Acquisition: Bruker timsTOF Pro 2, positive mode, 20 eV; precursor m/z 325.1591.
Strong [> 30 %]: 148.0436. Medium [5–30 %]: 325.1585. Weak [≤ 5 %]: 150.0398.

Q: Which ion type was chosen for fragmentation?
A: [M+H]+
Q: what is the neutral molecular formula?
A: C16H24N2O3S
Q: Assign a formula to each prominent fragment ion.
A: 148.0436 C5H10NO2S+
Q: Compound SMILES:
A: CCc1cccc(CC)c1NC(=O)CN1CCS(=O)(=O)CC1
